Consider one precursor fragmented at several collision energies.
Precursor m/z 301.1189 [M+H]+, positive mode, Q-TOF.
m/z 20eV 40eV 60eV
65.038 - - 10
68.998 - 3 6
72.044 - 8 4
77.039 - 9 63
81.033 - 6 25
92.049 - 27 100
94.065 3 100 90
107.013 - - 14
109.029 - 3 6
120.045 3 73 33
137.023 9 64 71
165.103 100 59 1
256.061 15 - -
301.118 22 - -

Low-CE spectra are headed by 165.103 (C9H13N2O+); high-CE spectra are headed by 92.049 (C6H6N+).
1. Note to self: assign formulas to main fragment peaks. 256.061 C14H10NO4+, 165.103 C9H13N2O+, 137.023 C7H5O3+, 120.045 C7H6NO+, 107.013 C6H3O2+, 94.065 C6H8N+, 92.049 C6H6N+, 81.033 C5H5O+
2. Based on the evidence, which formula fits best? C16H16N2O4
3. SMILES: CCNC(=O)c1cccc(NC(=O)c2c(O)cccc2O)c1
